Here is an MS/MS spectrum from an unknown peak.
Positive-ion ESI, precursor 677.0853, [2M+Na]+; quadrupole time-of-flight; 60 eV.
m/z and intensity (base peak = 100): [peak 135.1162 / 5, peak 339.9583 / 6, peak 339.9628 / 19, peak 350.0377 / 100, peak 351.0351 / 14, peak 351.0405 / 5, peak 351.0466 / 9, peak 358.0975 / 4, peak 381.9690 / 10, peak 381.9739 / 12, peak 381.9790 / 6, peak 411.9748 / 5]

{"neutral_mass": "327.0478", "precursor_ion": "C32H20F2N6NaO4S2+", "formula": "C16H10FN3O2S", "rdbe": "13", "groups": "benzene ring; thiophene; pyrimidine; aryl fluoride", "smiles": "s1cc(-c2ccc(F)cc2)c2c(=O)[nH]c(Cc3ccon3)nc12"}
